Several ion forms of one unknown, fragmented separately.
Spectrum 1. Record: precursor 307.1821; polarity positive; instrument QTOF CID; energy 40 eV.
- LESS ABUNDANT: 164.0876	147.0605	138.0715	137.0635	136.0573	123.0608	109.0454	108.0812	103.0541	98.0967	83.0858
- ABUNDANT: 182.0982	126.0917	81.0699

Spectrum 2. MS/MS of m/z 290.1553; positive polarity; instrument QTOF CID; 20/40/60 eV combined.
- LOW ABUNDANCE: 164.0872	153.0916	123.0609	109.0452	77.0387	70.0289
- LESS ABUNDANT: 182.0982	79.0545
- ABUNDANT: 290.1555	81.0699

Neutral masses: 306.1748 from 307.1821 as [M+H]+, 306.1746 from 290.1553 as [M+H-NH3]+.
Which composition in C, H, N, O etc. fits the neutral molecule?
C17H23FN2O2
Annotated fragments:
from the [M+H]+ precursor, 182.0982 C10H13FNO+, 164.0876 C10H11FN+, 138.0715 C8H9FN+, 126.0917 C7H12NO+, 81.0699 C6H9+
Can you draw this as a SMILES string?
NC1CCCC(C(=O)N2CCOC(c3ccccc3F)C2)C1
